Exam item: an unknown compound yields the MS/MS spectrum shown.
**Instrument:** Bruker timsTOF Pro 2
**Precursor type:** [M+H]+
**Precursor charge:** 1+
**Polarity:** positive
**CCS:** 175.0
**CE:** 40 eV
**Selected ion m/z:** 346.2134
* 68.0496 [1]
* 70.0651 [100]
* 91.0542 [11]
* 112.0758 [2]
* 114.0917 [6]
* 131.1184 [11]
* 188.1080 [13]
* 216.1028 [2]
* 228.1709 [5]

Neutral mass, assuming [M+H]+: 346.2134 - 1.0073 = 345.2061 Da.
Searched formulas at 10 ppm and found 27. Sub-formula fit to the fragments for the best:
C12H27N9OS +0.6 ppm, 91%
C19H27N3O3 +2.6 ppm, 100%
C9H25F2N9O3 +3.7 ppm, 91%
C17H24FN7 -4.6 ppm, 95%
C16H29ClFN5 -9.9 ppm, 96%
Checked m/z 228.1709 again - fits C11H22N3O2+ under C19H27N3O3, nothing fits under C16H29ClFN5.
Preferred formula C19H27N3O3 -- +2.6 ppm, RDBE 8, strongest fragment support.
Peak-by-peak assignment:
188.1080 C12H14NO+, loss of C7H14N2O2
131.1184 C6H15N2O+, loss of C13H13NO2
114.0917 C6H12NO+, loss of C13H16N2O2
91.0542 C7H7+, loss of C12H21N3O3; benzyl/tropylium
70.0651 C4H8N+, loss of C15H20N2O3; pyrrolinium (proline/pyrrolidine immonium)
Which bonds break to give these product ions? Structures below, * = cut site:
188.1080 *C1CCCN1C(=O)Cc1ccccc1
131.1184 *NCC1CN(C)CCO1
114.0917 *CC1CN(C)CCO1
91.0542 *Cc1ccccc1
These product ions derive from CN1CCOC(CNC(=O)C2CCCN2C(=O)Cc2ccccc2)C1, molecular formula C19H27N3O3.
